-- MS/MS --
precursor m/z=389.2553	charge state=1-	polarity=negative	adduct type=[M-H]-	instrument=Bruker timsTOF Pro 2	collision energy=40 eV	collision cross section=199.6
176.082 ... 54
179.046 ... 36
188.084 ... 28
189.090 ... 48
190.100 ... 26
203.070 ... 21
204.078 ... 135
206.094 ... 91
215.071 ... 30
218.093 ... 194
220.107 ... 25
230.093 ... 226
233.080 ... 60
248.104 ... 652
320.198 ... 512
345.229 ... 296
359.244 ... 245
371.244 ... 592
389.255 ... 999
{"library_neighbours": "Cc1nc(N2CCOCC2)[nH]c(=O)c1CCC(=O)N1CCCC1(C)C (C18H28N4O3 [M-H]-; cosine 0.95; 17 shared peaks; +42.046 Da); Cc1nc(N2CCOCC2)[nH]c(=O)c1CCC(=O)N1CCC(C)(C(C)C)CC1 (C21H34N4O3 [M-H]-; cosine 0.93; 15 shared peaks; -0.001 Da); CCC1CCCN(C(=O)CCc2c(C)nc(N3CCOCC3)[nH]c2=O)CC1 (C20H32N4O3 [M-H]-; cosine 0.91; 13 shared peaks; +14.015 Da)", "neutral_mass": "390.2631", "candidate_formulas": "C11H32F2N10O3 (-0.3 ppm), C16H35ClN8O (+0.9 ppm), C21H34N4O3 (-1.3 ppm), C19H31FN8 (-7.7 ppm), C22H32F2N4 (+7.9 ppm); 25 CHNOPSFCl formulas within 10 ppm", "formula": "C21H34N4O3", "precursor_ion": "C21H33N4O3-", "groups": "amide, piperidine, morpholine, pyrimidine", "smiles": "C1COCCN1c1nc(C)c(CCC(=O)N2CCCC(C)(CCC)C2)c(=O)[nH]1"}
